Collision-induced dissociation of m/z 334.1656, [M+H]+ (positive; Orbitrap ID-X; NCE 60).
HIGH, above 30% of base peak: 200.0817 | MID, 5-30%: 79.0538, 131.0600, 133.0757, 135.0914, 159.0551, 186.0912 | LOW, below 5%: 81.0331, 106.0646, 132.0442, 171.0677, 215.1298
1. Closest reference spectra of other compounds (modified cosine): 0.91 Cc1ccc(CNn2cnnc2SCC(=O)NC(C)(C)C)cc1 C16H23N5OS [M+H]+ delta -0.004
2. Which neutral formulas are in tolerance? C11H20F5N5O (-1.4 ppm), C9H25FN5O5P (+1.8 ppm), C19H19N5O (-1.9 ppm); 17 CHNOPSFCl formulas within 5 ppm
3. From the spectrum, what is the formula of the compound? C19H19N5O
4. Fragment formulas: 200.0817 C11H10N3O+, 159.0551 C9H7N2O+, 135.0914 C8H11N2+, 133.0757 C8H9N2+, 79.0538 C6H7+
5. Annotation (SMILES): Cc1cc(NC(=O)c2ncnc3c2CCCC3)n(-c2ccccc2)n1
